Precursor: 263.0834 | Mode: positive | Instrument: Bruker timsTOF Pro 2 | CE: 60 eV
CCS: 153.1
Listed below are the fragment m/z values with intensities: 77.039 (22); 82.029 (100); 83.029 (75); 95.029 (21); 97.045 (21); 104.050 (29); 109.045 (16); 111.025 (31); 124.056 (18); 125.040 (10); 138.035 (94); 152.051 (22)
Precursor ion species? [M+H]+. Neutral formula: C13H11FN2O3. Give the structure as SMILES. Cc1cc(C(=O)N2CCOc3cc(F)ccc32)on1. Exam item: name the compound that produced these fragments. 7-fluoro-4-(3-methyl-1,2-oxazole-5-carbonyl)-3,4-dihydro-2H-1,4-benzoxazine.
